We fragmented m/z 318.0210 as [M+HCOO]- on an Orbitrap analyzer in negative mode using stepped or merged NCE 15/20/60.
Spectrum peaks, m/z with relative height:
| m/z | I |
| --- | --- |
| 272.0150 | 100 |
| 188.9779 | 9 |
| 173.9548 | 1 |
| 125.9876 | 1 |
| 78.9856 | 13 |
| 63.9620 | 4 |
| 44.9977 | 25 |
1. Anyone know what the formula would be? C11H12ClNO3S
2. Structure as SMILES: CS(=O)(=O)c1cc(C(=O)NC2CC2)ccc1Cl
